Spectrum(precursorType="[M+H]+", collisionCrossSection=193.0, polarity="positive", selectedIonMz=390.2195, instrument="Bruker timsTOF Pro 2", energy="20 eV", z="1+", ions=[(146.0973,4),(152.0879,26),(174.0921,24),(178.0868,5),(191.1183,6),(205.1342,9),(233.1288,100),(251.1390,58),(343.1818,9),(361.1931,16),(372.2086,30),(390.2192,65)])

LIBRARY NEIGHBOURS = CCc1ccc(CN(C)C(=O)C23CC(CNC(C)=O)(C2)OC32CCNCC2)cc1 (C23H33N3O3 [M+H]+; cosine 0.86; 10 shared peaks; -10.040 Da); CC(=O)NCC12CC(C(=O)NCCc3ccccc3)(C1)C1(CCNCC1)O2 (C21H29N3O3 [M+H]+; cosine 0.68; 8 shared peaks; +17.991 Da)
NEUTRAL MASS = 389.2115
FORMULA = C21H28FN3O3
PRECURSOR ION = C21H29FN3O3+
RDBE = 9
SMILES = CC(=O)NCC12CC(C(=O)N(C)Cc3cccc(F)c3)(C1)C1(CCNCC1)O2
